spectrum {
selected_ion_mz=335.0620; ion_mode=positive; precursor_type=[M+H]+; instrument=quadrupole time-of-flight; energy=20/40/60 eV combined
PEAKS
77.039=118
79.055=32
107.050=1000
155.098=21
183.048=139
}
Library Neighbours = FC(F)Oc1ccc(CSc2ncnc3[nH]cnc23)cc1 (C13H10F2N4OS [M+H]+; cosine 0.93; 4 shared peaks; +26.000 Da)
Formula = C16H15ClN2O2S
Fragments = 183.048 C9H11O2S+; 79.055 C6H7+; 77.039 C6H5+
Diagnostic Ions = 77.039 = phenyl
Rdbe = 10
Groups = sulfone; aniline nitrogen; nitrile; benzene ring; aryl chloride
Smiles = CCS(=O)(=O)c1ccc(CNc2c(Cl)cccc2C#N)cc1
